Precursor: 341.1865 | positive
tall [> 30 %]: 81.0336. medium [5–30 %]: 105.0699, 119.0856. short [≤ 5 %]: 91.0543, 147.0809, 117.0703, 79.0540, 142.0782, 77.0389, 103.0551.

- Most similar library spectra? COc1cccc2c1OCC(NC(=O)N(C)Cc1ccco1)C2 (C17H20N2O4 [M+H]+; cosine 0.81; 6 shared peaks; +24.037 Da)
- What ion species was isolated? [M+H]+
- exact_mass_neutral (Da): 340.1787
- Which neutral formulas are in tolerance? C20H24N2O3 (+1.6 ppm), C18H26F2N2S (+2.2 ppm), C14H29ClN2O5 (+8.0 ppm); 42 CHNOPSFCl formulas within 10 ppm
- Which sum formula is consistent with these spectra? C20H24N2O3
- Rings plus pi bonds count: 10
- Contained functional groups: amide; benzene ring; furan
- Output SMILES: O=C(CNC(=O)CCc1ccc(C)cc1)N(Cc1ccco1)C1CC1
- MS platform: Bruker timsTOF Pro 2
- Collision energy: 60 eV
- Collision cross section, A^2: 178.6
